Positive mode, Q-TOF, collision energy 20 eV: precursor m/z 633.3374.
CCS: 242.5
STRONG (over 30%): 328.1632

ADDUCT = [2M+Na]+
FORMULA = C16H23N3O3
PRECURSOR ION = C32H46N6NaO6+
FRAGMENTS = 328.1632 C16H23N3NaO3+
